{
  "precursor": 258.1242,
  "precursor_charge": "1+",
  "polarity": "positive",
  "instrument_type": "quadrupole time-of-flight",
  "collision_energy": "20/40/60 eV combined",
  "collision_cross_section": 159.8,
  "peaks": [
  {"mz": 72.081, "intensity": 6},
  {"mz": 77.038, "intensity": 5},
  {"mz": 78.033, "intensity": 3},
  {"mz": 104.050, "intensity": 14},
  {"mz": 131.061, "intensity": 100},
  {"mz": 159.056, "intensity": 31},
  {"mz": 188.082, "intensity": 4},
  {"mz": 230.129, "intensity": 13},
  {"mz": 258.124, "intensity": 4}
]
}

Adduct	[M+H-NH3]+
Neutral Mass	274.1430
Neutral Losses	CO (carbon monoxide) to 230.129
Formula	C14H18N4O2
Rdbe	8
Name	2,2-dimethyl-3-(2-{1H-pyrrolo[2,3-b]pyridin-3-yl}acetamido)propanamide
Smiles	CC(C)(CNC(=O)Cc1c[nH]c2ncccc12)C(N)=O
